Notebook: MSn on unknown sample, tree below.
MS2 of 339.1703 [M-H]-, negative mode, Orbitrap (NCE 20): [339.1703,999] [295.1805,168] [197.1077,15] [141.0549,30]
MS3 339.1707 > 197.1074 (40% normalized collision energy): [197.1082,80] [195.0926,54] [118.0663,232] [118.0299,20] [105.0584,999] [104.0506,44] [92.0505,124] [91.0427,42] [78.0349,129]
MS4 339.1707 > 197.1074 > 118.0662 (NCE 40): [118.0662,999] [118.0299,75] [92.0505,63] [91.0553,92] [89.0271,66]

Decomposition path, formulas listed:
C20H23N2O3- -(C7H10O3)-> C13H13N2- -(C5H5N)-> C8H8N-
What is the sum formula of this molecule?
C20H24N2O3
Which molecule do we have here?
3,3-dimethyl-5-oxo-5-{3-[2-(4-pyridinyl)ethyl]anilino}pentanoic acid
Candidate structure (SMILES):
CC(C)(CC(=O)O)CC(=O)Nc1cccc(CCc2ccncc2)c1
